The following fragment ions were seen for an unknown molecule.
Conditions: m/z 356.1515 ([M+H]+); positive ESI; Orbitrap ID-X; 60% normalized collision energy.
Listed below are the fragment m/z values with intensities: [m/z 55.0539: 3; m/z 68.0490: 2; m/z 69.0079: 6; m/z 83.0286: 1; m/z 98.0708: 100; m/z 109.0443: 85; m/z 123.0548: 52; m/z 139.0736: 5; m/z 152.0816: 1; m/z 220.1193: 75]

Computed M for [M+H]+: 356.1515 - 1.0073 = 355.1442
Accurate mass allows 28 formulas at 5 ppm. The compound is C18H18FN5O2 (-0.6 ppm, 12 rings plus double bonds).
Here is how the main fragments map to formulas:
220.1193 C10H14N5O+, loss of C8H5FO
139.0736 C6H9N3O+, loss of C12H10FN2O
123.0548 C6H7N2O+, loss of C12H12FN3O
109.0443 C7H6F+, loss of C11H13N5O2; fluorobenzyl
98.0708 C4H8N3+, loss of C14H11FN2O2
Which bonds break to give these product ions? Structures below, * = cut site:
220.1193 *Nc1cc(C)nn1-c1nc(=O)c(C)c(C)[nH]1
139.0736 *CC(=O)Nc1cc(C)nn1*
123.0548 *c1nc(=O)c(C)c(C)[nH]1
109.0443 *Cc1ccc(F)cc1
Taken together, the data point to Cc1c(C)[nH]c(-n2nc(C)cc2NC(=O)Cc2ccc(F)cc2)nc1=O (C18H18FN5O2).
